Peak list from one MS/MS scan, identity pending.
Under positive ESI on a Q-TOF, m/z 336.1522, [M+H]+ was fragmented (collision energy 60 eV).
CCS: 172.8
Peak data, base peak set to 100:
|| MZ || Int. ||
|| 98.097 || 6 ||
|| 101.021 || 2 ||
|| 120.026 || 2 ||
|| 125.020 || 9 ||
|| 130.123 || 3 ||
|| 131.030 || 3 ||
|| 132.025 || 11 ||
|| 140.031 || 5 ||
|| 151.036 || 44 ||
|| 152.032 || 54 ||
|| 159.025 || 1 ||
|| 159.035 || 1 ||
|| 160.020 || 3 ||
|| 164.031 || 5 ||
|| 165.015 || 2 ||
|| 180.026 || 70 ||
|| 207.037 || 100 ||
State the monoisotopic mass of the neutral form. 335.1445. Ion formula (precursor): C17H20F2N3O2+. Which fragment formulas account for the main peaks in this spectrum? 207.037 C10H5F2N2O+, 164.031 C9H4F2N+, 98.097 C6H12N+. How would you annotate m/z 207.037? C10H5F2N2O+. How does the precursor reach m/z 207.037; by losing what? C7H15NO. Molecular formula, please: C17H19F2N3O2. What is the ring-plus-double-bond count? 9. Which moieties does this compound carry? amide; methoxy; benzene ring; pyrrolidine; pyrazole; aryl fluoride. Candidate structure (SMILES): COCC1(C)CCN(C(=O)c2c[nH]nc2-c2c(F)cccc2F)C1. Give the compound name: 3-(2,6-difluorophenyl)-4-[3-(methoxymethyl)-3-methylpyrrolidine-1-carbonyl]-1H-pyrazole.
